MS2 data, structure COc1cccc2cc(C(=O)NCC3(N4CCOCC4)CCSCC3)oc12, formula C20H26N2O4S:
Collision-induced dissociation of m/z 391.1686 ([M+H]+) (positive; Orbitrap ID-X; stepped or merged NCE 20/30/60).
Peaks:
[57.070, 5]
[70.065, 5]
[71.085, 6]
[79.054, 36]
[85.010, 7]
[88.075, 39]
[91.054, 3]
[113.042, 71]
[119.049, 4]
[149.023, 38]
[167.034, 8]
[175.039, 58]
[192.065, 4]
[304.100, 100]
[391.168, 96]
